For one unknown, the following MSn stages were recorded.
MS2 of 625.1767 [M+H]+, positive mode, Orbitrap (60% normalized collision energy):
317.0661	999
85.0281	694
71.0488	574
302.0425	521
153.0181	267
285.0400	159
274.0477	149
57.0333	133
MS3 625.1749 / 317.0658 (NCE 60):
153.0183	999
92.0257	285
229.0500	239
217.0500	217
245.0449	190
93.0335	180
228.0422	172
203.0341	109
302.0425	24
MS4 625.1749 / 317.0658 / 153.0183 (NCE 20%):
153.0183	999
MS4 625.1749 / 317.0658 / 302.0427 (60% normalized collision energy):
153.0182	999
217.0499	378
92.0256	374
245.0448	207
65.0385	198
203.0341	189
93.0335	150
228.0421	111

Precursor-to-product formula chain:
C28H33O16+, minus C12H20O9 gives C16H13O7+, minus C9H8O3 gives C7H5O4+
C28H33O16+, minus C12H20O9 gives C16H13O7+, minus CH3 gives C15H10O7+
FORMULA	C28H32O16
SMILES	COc1cc(-c2oc3cc(O)cc(O)c3c(=O)c2OC2OC(COC3OC(C)C(O)C(O)C3O)C(O)C(O)C2O)ccc1O
NAME	Narcissoside
REPORTED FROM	Calendula officinalis, Ginkgo biloba, Artemisia capillaris, Nitraria retusa and 43 more
